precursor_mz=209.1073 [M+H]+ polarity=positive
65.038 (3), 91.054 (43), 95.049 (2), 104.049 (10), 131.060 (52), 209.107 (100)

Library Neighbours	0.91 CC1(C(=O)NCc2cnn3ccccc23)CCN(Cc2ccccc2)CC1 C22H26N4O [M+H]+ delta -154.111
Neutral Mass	208.1000
Formula	C14H12N2
Fragments	131.060 C8H7N2+, 91.054 C7H7+
Class	Organoheterocyclic compounds / Benzimidazoles
Np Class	Alkaloids > Anthranilic acid alkaloids > Phenazine alkaloids
Name	Bendazol
Smiles	c1ccc(Cc2nc3ccccc3[nH]2)cc1
Reported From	Illicium verum
Instrument	Orbitrap ID-X
Collision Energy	merged NCE 20/45/60
